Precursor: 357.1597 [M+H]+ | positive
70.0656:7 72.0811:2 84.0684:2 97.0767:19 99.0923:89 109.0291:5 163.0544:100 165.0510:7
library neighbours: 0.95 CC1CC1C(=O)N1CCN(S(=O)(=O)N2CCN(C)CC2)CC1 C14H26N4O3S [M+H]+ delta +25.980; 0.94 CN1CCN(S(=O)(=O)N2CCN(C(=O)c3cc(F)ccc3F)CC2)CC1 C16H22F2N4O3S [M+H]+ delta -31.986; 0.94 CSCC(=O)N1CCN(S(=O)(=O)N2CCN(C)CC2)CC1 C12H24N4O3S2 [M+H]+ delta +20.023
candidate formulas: C15H30ClFN2S2 (+0.4 ppm), C15H24N4O4S (+1.7 ppm), C11H24N4O9 (-5.3 ppm), C20H24N2O2S (-9.6 ppm), C14H23F3N2O5 (-9.8 ppm); 68 CHNOPSFCl formulas within 10 ppm
formula: C15H24N4O4S
fragments: 109.0291 C6H5O2+, 99.0923 C5H11N2+, 97.0767 C5H9N2+, 70.0656 C4H8N+
rdbe: 6
smiles: Cc1ccoc1C(=O)N1CCN(S(=O)(=O)N2CCN(C)CC2)CC1
instrument: Bruker timsTOF Pro 2
collision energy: 40 eV
ccs: 171.9
